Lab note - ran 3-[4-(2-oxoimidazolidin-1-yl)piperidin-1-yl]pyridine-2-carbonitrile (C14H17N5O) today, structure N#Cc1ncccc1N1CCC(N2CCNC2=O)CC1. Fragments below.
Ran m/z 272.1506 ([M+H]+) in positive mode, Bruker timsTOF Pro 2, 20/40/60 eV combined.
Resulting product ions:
strong (>30%): 186.1033 [C11H12N3+] 272.1511 [C14H18N5O+]
medium (5-30%): 169.0763 [C11H9N2+] 132.0566 [C7H6N3+] 105.0448 [C6H5N2+] 170.0747 87.0552 [C3H7N2O+] 168.0686 [C11H8N2+] 103.0291 [C6H3N2+] 158.0738 78.0340 [C5H4N+] 107.0606 [C6H7N2+] 130.0403 [C7H4N3+] 125.0711 [C6H9N2O+] 184.0874 [C11H10N3+] 153.1027 [C8H13N2O+] 159.0922 [C10H11N2+] 131.0606 [C8H7N2+]
Collision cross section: 157.7
